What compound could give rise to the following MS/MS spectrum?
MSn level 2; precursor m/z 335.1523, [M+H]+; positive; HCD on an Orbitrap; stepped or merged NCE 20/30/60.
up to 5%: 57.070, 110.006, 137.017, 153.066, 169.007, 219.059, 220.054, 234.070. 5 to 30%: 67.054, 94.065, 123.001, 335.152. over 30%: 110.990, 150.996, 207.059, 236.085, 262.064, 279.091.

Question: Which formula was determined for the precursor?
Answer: C16H23N4O2S+
Question: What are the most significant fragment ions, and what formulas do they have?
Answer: 279.091 C12H15N4O2S+, 262.064 C12H12N3O2S+, 236.085 C11H14N3OS+, 207.059 C10H11N2OS+, 150.996 C6H3N2OS+, 123.001 C5H3N2S+, 94.065 C6H8N+, 67.054 C5H7+
Question: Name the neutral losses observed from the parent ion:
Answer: C4H8 (butene) to 279.091
Question: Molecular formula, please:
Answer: C16H22N4O2S
Question: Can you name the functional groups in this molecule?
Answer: urea, piperidine, thiophene
Question: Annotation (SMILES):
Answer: CC(C)(C)NC(=O)N1CCCC(c2nnc(-c3ccsc3)o2)C1
